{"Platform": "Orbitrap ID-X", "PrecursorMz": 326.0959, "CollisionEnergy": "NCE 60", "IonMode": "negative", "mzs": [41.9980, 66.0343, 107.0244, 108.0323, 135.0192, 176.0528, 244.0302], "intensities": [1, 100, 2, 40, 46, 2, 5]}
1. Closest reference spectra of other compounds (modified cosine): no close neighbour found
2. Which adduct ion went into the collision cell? [M-H]-
3. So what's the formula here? C17H17N3O2S
4. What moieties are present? amide; methoxy; pyridine; thiophene
5. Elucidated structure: COc1ccc(NC(=O)CC(c2ccsc2)n2cccc2)cn1
